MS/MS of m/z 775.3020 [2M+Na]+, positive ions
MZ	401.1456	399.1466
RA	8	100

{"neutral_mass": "376.1569", "formula": "C18H24N4O3S", "instrument": "Bruker timsTOF Pro 2", "collision_energy": "40 eV", "ccs": "259.8"}
